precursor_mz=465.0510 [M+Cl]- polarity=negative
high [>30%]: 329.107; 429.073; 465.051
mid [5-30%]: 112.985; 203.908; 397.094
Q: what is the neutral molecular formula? C21H19FN2O3S2. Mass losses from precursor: ClH (hydrogen chloride) to 429.073. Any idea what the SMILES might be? O=C(Cc1ccc(F)cc1)Nc1ccc2c(c1)N(S(=O)(=O)c1cccs1)CCC2. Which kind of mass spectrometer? Orbitrap ID-X. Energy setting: NCE 15%.
